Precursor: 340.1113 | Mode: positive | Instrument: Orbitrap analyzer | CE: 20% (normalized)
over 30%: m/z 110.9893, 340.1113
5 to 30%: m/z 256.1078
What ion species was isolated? [M+H]+
What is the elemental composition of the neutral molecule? C18H17N3O2S
Annotated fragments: 256.1078 C14H14N3O2+; 110.9893 C5H3OS+
Output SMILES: Cc1noc(C2CN(C(=O)c3cccs3)CC2c2ccccc2)n1
